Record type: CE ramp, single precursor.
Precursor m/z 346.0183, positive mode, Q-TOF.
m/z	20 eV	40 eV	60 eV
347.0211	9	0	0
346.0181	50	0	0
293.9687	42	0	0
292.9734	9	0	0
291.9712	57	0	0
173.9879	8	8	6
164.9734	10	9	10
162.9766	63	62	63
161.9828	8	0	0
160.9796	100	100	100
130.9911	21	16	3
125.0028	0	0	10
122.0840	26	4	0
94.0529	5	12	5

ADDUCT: [M+H]+
FRAGMENTS: 291.9712 C9H8Cl2N3O2S+, 130.9911 C3H3N2O2S+, 122.0840 C7H10N2+, 94.0529 C5H6N2+
FORMULA: C13H13Cl2N3O2S
SMILES: O=S(=O)(Nc1c(Cl)cccc1Cl)c1ccnn1C1CCC1
